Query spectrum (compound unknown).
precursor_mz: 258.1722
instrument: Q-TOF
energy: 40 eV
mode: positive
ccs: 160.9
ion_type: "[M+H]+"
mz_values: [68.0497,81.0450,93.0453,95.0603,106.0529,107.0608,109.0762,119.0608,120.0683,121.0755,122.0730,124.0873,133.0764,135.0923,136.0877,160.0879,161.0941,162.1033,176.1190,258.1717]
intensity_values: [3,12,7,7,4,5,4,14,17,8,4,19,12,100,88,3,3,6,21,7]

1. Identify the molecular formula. C14H19N5
2. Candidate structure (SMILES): c1(N(C)CC2CCc3nccn3C2)cc(C)ncn1
